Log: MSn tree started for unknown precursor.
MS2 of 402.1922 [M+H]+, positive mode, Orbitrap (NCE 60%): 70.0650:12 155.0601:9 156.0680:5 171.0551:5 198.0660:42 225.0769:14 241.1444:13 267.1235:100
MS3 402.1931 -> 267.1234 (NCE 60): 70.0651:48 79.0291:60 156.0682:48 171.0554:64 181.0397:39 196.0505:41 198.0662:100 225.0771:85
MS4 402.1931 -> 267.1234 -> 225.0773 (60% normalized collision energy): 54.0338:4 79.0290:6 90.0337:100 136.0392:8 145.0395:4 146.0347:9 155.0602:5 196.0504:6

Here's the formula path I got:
C23H24N5O2+ -(C8H9NO)-> C15H15N4O+ -(C3H6)-> C12H9N4O+
Question: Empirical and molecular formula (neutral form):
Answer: C23H23N5O2
Question: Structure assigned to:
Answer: 3-(3-ACETYLPHENYL)-1-{3-[6-(PYRROLIDIN-1-YL)PYRIDAZIN-3-YL]PHENYL}UREA
Question: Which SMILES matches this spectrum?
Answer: c1cc(NC(=O)Nc2cccc(-c3ccc(N4CCCC4)nn3)c2)cc(C(C)=O)c1
